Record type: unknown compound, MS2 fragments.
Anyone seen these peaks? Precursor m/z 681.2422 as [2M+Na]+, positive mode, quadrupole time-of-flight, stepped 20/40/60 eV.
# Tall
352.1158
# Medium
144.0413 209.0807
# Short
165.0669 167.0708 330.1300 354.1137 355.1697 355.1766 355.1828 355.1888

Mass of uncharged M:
329.1263
Give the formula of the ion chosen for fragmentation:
C36H38N2NaO10+
Can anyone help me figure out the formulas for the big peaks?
352.1158 C18H19NNaO5+; 209.0807 C11H13O4+; 167.0708 C9H11O3+; 144.0413 C7H7NNaO+
Any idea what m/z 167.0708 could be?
C9H11O3+
Identify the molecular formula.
C18H19NO5
IHD?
10
What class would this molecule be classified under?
Benzenoids / Benzene and substituted derivatives
Which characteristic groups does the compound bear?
carboxylic acid, amide, methoxy, benzene ring
Assigned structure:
COc1ccc(C(CC(=O)O)NC(=O)c2ccccc2)cc1OC
